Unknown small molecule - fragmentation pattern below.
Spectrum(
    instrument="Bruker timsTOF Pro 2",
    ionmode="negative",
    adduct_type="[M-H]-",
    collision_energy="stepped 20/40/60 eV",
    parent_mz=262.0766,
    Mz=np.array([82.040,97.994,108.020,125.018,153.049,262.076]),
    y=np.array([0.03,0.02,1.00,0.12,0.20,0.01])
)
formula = C11H13N5OS
smiles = O=C(Nc1cc[nH]n1)Nc1nc(C2CCC2)cs1
name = 1-(4-cyclobutyl-1,3-thiazol-2-yl)-3-(1H-pyrazol-3-yl)urea
